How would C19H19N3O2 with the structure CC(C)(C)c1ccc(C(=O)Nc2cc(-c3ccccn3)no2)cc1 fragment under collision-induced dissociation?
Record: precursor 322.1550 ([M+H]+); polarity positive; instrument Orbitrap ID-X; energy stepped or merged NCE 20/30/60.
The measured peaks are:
x = [91.0538, 96.0440, 105.0695, 118.0774, 145.0395, 146.0723, 161.0959, 163.0502, 178.1227, 322.1552];
I = [6, 4, 8, 4, 16, 16, 100, 2, 5, 81];
annotation = ["", "", "", "C9H10+", "C8H5N2O+", "", "C11H13O+", "", "C11H16NO+", "C19H20N3O2+"]
